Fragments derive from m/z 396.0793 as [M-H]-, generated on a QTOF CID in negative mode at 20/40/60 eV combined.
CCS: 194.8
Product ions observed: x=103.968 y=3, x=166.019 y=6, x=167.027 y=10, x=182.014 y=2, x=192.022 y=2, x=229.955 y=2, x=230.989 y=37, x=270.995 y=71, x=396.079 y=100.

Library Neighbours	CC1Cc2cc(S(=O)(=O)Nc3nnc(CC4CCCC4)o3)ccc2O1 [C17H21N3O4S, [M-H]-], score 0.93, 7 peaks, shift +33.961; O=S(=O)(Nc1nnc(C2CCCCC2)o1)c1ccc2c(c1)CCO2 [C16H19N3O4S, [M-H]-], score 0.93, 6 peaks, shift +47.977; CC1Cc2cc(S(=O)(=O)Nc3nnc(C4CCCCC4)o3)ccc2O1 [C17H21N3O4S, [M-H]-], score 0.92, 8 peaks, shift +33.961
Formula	C17H20ClN3O4S
Fragments	230.989 C9H8ClO3S-; 167.027 C9H8ClO-
Groups	sulfonamide, benzene ring, aryl chloride
Smiles	CC1Cc2cc(S(=O)(=O)Nc3nnc(CC4CCCC4)o3)cc(Cl)c2O1
